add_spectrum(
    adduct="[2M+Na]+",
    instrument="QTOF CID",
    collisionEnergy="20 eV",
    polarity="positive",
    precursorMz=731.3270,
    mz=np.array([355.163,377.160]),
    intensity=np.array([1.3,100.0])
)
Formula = C19H22N4O3
